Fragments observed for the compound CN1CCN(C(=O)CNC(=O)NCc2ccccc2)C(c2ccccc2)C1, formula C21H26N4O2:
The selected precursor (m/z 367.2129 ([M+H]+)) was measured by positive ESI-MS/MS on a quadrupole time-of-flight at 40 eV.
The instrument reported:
72.0446;30
91.0544;10
99.0555;2
101.0712;71
105.0706;5
115.0874;2
119.0726;3
127.0508;33
134.0970;100
160.1130;15
177.1392;49
216.1498;3
234.1601;7
260.1389;4
